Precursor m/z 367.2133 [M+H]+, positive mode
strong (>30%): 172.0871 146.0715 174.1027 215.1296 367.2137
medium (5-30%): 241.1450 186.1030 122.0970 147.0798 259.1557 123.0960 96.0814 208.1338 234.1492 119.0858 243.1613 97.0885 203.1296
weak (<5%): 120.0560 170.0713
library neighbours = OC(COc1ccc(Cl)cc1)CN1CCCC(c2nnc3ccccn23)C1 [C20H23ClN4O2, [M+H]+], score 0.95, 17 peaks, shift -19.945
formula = C21H26N4O2
precursor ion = C21H27N4O2+
fragments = 174.1027 C10H12N3+; 172.0871 C10H10N3+; 146.0715 C8H8N3+
smiles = Cc1ccccc1OCC(O)CN1CCCC(c2nnc3ccccn23)C1
instrument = Bruker timsTOF Pro 2
collision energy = 40 eV
ccs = 190.6
